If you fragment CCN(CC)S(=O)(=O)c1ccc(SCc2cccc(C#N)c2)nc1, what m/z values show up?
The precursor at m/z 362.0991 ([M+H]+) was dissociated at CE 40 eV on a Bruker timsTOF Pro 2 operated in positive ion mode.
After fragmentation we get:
89.0392 10
110.0067 5
111.0141 5
116.0501 100
173.9683 4
231.0263 8
Collision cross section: 183.9
